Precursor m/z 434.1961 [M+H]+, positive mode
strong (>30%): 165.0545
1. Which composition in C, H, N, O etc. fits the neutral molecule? C26H27NO5
2. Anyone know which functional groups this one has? amide; methoxy; benzene ring
3. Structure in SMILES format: COc1ccc(C(=O)N2CCc3cc(OC)c(OC)cc3C2c2ccccc2)cc1OC
4. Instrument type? Orbitrap ID-X
5. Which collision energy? NCE 30
